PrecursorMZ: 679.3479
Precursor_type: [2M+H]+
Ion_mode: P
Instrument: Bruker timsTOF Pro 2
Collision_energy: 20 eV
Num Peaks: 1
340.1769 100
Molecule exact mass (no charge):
339.1695
Which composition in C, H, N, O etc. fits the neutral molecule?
C18H21N5O2
Which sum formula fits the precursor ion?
C36H43N10O4+
